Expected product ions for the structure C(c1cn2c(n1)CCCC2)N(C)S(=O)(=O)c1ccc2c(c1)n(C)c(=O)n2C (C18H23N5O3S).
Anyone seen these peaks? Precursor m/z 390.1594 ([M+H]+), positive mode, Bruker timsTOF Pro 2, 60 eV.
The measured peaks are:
94.0525 ... 44 [C5H6N2+]
107.0605 ... 55 [C6H7N2+]
108.0809 ... 39
118.0654 ... 37 [C8H8N+]
120.0685 ... 66 [C7H8N2+]
135.0920 ... 999 [C8H11N2+]
Ion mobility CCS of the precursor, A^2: 199.5
